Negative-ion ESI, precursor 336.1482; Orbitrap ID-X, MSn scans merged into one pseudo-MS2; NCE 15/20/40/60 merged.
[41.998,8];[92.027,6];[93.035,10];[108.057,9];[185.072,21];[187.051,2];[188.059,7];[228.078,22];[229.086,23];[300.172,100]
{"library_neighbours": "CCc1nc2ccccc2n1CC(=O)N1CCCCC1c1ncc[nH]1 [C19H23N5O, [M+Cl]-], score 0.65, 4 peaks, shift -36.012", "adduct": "[M+Cl]-", "candidate_formulas": "C17H23N3O2 (-0.8 ppm), C8H25FN7O2P (-1.1 ppm), C14H27ClF3N (+1.3 ppm), C12H24ClN7 (+2.1 ppm); 10 CHNOPSFCl formulas within 5 ppm", "formula": "C17H23N3O2", "precursor_ion": "C17H23ClN3O2-", "fragments": "300.172 C17H22N3O2-; 229.086 C12H11N3O2-; 228.078 C12H10N3O2-; 185.072 C11H9N2O-; 93.035 C6H5O-", "rdbe": "8", "smiles": "CCCCCOc1ccc(C(=O)Nc2cc(C)nn2C)cc1"}
